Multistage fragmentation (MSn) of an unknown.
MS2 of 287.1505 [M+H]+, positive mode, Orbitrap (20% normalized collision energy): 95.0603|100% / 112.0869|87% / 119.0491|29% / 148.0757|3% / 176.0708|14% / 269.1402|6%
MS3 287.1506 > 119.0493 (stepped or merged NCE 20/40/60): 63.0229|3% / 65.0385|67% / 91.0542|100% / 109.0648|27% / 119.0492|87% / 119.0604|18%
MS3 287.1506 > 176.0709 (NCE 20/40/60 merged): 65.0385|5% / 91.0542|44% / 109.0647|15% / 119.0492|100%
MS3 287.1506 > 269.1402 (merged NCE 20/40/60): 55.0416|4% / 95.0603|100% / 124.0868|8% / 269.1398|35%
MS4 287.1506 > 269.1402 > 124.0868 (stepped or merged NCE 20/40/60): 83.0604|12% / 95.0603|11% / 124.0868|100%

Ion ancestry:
C15H19N4O2+ -(C7H12N4O)-> C8H7O+
C15H19N4O2+ -(C5H9N3)-> C10H10NO2+
C15H19N4O2+ -(H2O)-> C15H17N4O+ -(C9H7NO)-> C6H10N3+
FORMULA	C15H18N4O2
SMILES	c1(CNC(=O)CNC(=O)c2ccc(C)cc2)ccn(C)n1
